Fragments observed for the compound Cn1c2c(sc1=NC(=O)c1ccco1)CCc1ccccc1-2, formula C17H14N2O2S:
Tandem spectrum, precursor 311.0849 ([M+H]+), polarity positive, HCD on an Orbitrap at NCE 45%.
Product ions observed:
95.013:100 = C5H3O2+
158.976:6
190.068:8
216.034:3 = C11H8N2OS+
216.072:8 = C12H12N2S+
218.063:14
243.059:12 = C13H11N2OS+
311.085:15 = C17H15N2O2S+
